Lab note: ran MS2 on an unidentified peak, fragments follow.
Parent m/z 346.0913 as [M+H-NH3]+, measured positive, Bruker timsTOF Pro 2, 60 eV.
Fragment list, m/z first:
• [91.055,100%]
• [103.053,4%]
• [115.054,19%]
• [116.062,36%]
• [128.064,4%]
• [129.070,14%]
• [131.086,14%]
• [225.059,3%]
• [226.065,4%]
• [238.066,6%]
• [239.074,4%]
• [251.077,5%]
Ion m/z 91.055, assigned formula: C7H7+. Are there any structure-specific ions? 91.055 = benzyl/tropylium. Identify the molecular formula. C18H19FN2O3S. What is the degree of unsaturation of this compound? 10. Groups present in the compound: amide, aniline nitrogen, sulfonamide, benzene ring, aryl fluoride. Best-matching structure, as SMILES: CN(c1c(F)cccc1C(N)=O)S(=O)(=O)c1ccc2c(c1)CCCC2.
